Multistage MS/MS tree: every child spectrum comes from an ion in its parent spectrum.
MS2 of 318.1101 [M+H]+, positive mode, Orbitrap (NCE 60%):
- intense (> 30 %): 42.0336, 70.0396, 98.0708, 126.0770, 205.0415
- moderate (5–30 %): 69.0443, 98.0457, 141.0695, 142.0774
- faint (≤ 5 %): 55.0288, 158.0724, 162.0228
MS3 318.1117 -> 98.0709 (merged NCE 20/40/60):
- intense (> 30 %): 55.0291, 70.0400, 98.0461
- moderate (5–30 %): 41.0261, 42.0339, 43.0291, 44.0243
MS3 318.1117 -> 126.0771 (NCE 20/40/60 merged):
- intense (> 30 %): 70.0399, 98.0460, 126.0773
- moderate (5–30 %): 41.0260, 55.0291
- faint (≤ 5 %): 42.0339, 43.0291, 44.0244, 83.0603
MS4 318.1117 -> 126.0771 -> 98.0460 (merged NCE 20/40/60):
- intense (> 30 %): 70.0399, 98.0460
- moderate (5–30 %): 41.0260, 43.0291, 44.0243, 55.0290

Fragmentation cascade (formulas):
C15H17ClN5O+ -(C11H9ClO)-> C4H8N5+ -(C2H4)-> C2H4N5+
Suggest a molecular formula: C15H16ClN5O. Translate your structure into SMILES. CCn1nnc(NCc2ccc(-c3cccc(Cl)c3C)o2)n1.
